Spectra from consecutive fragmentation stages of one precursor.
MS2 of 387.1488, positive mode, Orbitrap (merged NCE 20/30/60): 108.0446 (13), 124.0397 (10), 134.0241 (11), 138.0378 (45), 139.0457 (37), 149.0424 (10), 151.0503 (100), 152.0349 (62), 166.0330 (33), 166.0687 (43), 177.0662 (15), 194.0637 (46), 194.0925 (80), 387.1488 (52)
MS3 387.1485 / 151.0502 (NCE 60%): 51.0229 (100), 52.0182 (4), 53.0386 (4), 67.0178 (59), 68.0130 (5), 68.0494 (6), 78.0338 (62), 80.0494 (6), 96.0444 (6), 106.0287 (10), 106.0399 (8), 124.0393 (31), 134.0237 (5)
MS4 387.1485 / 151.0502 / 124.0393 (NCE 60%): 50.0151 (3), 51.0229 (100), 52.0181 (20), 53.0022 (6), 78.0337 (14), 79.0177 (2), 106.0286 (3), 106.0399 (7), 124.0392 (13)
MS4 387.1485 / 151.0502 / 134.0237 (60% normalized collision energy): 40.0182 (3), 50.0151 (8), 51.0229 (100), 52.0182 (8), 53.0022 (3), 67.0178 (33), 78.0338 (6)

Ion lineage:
C19H23N4O3S+, minus C12H16N2OS gives C7H7N2O2+, minus CHN gives C6H6NO2+
C19H23N4O3S+, minus C12H16N2OS gives C7H7N2O2+, minus H3N gives C7H4NO2+
{"adduct": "[M+H]+", "formula": "C19H22N4O3S", "smiles": "Cc1nc(C2CCC2)sc1CC(=O)N1CC2CC1C2c1ocnc1C(N)=O"}
